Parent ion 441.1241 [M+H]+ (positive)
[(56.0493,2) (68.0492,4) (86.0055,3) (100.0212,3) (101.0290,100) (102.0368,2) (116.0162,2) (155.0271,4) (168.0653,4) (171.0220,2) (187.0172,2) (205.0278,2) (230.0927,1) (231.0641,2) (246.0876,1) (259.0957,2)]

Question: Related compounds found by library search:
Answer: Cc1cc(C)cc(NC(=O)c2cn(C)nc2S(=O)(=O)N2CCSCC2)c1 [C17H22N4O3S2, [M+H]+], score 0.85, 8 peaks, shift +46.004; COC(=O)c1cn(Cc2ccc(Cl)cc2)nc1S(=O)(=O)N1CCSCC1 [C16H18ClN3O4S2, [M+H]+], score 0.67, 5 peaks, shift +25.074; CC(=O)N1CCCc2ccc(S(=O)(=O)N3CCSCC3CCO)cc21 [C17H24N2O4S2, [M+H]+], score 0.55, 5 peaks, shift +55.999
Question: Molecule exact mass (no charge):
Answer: 440.1188
Question: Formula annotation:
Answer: C18H24N4O5S2
Question: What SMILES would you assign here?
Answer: O=S(=O)(c1nn(CC)cc1C(=O)Nc1cc(OC)cc(OC)c1)N1CCSCC1
Question: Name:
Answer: N-(3,5-DIMETHOXYPHENYL)-1-ETHYL-3-(THIOMORPHOLINE-4-SULFONYL)-1H-PYRAZOLE-4-CARBOXAMIDE
Question: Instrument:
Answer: Orbitrap ID-X
Question: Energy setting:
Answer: NCE 60%
